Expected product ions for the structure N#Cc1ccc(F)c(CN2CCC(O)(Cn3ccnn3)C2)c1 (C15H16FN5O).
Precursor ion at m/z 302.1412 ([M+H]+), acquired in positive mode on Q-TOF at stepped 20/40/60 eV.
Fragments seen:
LESS ABUNDANT at m/z 163.0669	215.0981	107.0295	70.0404.
ABUNDANT at m/z 134.0405	302.1417	233.1088.
CCS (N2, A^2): 162.5
